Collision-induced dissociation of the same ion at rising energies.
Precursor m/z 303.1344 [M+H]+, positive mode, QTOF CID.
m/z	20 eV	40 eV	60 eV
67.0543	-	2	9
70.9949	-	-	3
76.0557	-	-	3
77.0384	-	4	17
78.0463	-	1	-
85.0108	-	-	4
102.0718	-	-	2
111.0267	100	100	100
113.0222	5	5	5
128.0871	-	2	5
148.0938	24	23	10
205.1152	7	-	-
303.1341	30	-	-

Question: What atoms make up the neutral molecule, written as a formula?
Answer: C14H20F2N2OS
Question: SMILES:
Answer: Cc1ccsc1CNC(=O)CN1CCC(F)(F)C(C)C1
